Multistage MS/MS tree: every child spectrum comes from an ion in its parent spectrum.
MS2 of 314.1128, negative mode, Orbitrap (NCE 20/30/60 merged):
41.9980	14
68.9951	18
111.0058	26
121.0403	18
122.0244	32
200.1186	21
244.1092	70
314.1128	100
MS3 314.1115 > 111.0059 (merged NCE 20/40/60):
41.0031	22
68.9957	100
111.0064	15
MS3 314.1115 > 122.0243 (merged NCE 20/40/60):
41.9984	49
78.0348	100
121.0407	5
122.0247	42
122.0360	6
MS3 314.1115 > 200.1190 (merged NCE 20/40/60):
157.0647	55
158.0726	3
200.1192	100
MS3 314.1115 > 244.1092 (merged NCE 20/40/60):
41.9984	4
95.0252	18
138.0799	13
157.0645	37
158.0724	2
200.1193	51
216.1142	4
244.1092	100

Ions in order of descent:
C14H15F3N3O2- -(C11H13N3O)-> C3H2F3O-
C14H15F3N3O2- -(C2HF3O2)-> C12H14N3-
C14H15F3N3O2- -(CHF3)-> C13H14N3O2-
Question: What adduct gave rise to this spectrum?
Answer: [M-H]-
Question: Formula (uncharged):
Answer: C14H16F3N3O2
Question: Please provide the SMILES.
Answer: c1cc(C(=O)N2N=C(CC(C)C)CC2(O)C(F)(F)F)ccn1
